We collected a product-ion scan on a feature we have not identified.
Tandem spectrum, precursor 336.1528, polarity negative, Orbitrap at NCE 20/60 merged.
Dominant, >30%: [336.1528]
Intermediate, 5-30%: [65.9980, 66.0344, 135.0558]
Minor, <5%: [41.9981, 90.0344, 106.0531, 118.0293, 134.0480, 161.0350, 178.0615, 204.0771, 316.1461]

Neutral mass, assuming [M-H]-: 336.1528 + 1.0073 = 337.1601 Da.
Q: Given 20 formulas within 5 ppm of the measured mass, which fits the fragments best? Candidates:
C17H21F2N3O2 -0.3 ppm, 100%
C12H19N9O3 -3.0 ppm, 95%
C20H20FN3O +3.1 ppm, 87%
C14H22F3N3O3 -3.7 ppm, 89%
C10H18F3N9O +4.3 ppm, 87%
Checked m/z 316.1461 again - fits C17H19FN3O2- under C17H21F2N3O2, nothing fits under C12H19N9O3.
C17H21F2N3O2 accounts for the largest share of fragment intensity and is selected (-0.3 ppm, RDBE 8).
Working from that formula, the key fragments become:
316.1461 C17H19FN3O2-, loss of hydrogen fluoride (FH)
135.0558 C7H7N2O-, loss of C10H13F2NO
66.0344 C4H4N-, loss of C13H16F2N2O2
41.9981 CNO-, loss of C16H20F2N2O; cyanate
Proposed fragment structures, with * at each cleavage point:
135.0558 *c1cnc(C2CC2)[nH]c1=O
The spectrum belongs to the C17H21F2N3O2 compound N1(C(=O)c2cnc(C3CC3)[nH]c2=O)C2CCC1CC(CC(F)F)C2.
